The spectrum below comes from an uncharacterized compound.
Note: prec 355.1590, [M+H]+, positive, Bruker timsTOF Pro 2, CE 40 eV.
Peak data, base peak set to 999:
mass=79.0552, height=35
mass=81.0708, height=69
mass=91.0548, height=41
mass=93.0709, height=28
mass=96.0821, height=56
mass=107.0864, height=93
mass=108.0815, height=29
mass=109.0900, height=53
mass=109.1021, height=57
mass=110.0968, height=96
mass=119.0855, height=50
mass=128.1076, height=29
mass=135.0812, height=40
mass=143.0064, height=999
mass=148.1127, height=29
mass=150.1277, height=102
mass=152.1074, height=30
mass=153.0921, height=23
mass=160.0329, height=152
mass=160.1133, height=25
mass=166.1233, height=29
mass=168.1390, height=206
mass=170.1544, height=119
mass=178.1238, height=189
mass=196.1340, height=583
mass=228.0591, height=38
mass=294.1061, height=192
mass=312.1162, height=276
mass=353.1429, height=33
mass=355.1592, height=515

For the [M+H]+ case the neutral comes to 355.1590 - 1.0073 = 354.1517 Da.
65 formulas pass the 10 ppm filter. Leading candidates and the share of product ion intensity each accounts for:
C13H21F3N4O4 +0.7 ppm, 96%
C18H24ClFN2O2 +1.9 ppm, 97%
C17H24FN2O3P +2.4 ppm, 98%
C16H20F2N4O3 +3.9 ppm, 97%
Equal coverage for C18H24ClFN2O2 and C17H24FN2O3P in the MS/MS; the formula we report is C18H24ClFN2O2 (+1.9 ppm, RDBE 7).
Can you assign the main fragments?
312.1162 C16H20ClFNO2+, loss of C2H5N
294.1061 C16H18ClFNO+, loss of C2H7NO
196.1340 C11H18NO2+, loss of C7H7ClFN
170.1544 C10H20NO+, loss of C8H5ClFNO
168.1390 C10H18NO+, loss of C8H7ClFNO
160.0329 C7H8ClFN+, loss of C11H17NO2
150.1277 C10H16N+, loss of C8H9ClFNO2
143.0064 C7H5ClF+, loss of C11H20N2O2
110.0968 C7H12N+, loss of C11H13ClFNO2
Fragment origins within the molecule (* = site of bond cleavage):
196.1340 *C(=O)C1CCOC1C1CCN(C)CC1
170.1544 *C1CCOC1C1CCN(C)CC1
168.1390 *C1CCOC1C1CCN(C)CC1
160.0329 *NCc1c(F)cccc1Cl
It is (2R,3S)-N-[(2-chloro-6-fluorophenyl)methyl]-2-(1-methylpiperidin-4-yl)oxolane-3-carboxamide, C18H24ClFN2O2; SMILES string CN1CCC(C2OCCC2C(=O)NCc2c(F)cccc2Cl)CC1.
